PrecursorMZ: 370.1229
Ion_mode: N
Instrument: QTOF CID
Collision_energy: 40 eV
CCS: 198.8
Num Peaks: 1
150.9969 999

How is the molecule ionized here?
[M-H]-
Formula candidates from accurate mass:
C19H21N3O3S (-0.5 ppm), C19H18FN3O4 (+5.5 ppm), C11H23Cl2F4N5 (+9.5 ppm); 92 CHNOPSFCl formulas within 10 ppm
Give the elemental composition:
C19H21N3O3S
Key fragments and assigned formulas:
150.9969 C6H3N2OS-
Q: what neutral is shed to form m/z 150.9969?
C13H17NO2
How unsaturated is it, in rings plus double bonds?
11
Annotation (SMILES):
COc1ccc2c(c1)C1(CC1)CN(C(=O)Nc1nc3c(s1)COCC3)C2
